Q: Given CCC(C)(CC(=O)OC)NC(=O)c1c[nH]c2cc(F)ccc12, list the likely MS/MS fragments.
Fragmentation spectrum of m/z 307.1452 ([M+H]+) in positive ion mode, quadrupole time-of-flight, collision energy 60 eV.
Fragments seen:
{"peak_mz": [69.070,87.081,97.065,107.030,109.045,134.041,136.056,162.036],
 "y": [86,63,62,526,105,1000,88,566],
 "annotation": ["C5H9+","C5H11O+","C6H9O+","","C7H6F+","C8H5FN+","C8H7FN+","C9H5FNO+"]}
